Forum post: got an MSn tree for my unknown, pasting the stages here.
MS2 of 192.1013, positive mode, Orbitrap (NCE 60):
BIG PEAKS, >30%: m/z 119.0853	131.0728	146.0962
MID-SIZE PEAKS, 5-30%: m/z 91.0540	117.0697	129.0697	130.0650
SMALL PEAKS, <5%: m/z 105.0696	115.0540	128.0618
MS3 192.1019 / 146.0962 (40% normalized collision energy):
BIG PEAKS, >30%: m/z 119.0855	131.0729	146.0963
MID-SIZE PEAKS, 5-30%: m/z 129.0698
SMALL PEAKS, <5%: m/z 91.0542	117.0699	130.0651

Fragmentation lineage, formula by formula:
C11H14NO2+, minus CH2O2 gives C10H12N+
ADDUCT	[M+H]+
FORMULA	C11H13NO2
NAME	5-methyl-1,2,3,4-tetrahydroisoquinoline-1-carboxylic acid
SMILES	Cc1cccc2c1CCNC2C(=O)O
